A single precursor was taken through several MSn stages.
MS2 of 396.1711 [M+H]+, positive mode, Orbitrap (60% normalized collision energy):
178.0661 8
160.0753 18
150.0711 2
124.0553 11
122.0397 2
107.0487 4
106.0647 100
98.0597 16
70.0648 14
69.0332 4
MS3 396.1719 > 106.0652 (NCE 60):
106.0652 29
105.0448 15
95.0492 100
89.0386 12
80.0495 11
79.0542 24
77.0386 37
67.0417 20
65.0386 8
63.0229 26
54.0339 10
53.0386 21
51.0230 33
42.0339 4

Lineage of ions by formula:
C22H23FN3O3+ -(C15H15FN2O3)-> C7H8N+
Candidate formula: C22H22FN3O3
What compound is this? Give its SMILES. O=C(Nc1ccc(CN2CCCC2=O)cc1)C1CC(=O)N(c2ccccc2F)C1
